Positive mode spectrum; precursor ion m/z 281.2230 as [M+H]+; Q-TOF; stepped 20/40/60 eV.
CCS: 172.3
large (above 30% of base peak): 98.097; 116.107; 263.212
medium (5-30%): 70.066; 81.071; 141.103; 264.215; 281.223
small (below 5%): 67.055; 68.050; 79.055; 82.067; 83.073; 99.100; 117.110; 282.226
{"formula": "C16H28N2O2", "smiles": "C1CCC1(CNC(=O)N(C)CC1(O)CCC1)C1CCC1"}
